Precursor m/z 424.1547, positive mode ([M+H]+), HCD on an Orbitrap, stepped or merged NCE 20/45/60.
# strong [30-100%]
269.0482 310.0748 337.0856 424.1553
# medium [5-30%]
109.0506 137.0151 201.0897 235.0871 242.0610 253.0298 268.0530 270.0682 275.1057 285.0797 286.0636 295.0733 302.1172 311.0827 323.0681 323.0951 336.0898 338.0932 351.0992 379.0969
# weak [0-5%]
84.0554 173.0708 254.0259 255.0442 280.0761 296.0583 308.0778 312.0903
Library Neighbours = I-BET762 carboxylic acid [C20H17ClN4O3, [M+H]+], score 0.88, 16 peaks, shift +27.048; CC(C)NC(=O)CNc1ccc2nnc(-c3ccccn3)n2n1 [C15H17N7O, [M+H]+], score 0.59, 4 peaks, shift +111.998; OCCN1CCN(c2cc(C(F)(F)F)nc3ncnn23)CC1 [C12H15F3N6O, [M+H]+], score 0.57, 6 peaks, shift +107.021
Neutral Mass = 423.1462
Candidate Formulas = C18H31FNO3PS2 (+1.7 ppm), C24H22FNO5 (-1.8 ppm), C22H22ClN5O2 (+2.9 ppm), C17H27FNO8P (+3.8 ppm), C28H22FNS (+4.1 ppm); 90 CHNOPSFCl formulas within 5 ppm
Formula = C22H22ClN5O2
Class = Benzodiazepines / 1,4-benzodiazepines
Smiles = CCNC(=O)CC1N=C(c2ccc(Cl)cc2)c2cc(OC)ccc2-n2c(C)nnc21
